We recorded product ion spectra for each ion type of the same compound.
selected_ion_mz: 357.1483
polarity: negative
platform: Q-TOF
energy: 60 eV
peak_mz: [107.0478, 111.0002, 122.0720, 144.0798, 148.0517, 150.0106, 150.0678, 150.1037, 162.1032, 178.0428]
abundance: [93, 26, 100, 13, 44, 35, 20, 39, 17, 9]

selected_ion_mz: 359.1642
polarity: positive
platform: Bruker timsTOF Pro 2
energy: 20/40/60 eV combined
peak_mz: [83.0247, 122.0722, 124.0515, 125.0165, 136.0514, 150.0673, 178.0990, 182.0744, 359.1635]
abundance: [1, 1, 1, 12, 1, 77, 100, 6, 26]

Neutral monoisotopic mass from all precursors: 358.1556 from 357.1483 as [M-H]-, 358.1569 from 359.1642 as [M+H]+.
What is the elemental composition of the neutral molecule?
C19H23ClN4O
Formula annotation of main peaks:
from the [M-H]- precursor, 150.1037 C8H12N3-; 150.0106 C8H5ClN-; 148.0517 C7H6N3O-; 122.0720 C6H8N3-; 111.0002 C6H4Cl-
Structure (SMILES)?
Cn1nc(C2CCC2)cc1NC(=O)N(Cc1ccc(Cl)cc1)C1CC1
